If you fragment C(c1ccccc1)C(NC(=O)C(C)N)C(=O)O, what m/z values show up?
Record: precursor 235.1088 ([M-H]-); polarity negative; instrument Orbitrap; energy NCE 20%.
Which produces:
Dominant, >30% at m/z 87.0563 235.1084.
Intermediate, 5-30% at m/z 91.0553 147.0452 164.0716 191.1189.
